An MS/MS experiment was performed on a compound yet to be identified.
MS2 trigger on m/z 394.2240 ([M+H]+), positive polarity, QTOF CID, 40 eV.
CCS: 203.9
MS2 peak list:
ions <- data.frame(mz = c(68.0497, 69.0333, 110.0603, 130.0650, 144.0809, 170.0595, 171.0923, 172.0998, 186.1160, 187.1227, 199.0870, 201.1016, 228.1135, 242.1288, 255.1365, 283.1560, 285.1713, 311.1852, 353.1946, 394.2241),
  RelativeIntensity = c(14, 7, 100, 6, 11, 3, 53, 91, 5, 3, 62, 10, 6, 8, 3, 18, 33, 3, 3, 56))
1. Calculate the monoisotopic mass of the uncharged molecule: 393.2165
2. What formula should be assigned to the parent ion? C22H28N5O2+
3. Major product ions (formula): 285.1713 C16H21N4O+; 283.1560 C16H19N4O+; 201.1016 C12H13N2O+; 199.0870 C12H11N2O+; 172.0998 C11H12N2+; 171.0923 C11H11N2+; 110.0603 C6H8NO+; 68.0497 C4H6N+
4. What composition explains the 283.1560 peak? C16H19N4O+
5. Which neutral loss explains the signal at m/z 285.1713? C6H7NO
6. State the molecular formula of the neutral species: C22H27N5O2
7. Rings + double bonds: 12
8. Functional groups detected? amide; tertiary amine; aniline nitrogen; benzene ring; pyridine; piperazine
9. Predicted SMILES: Cc1noc(C)c1CN1CCN(C(=O)c2cc(N(C)C)nc3ccccc23)CC1
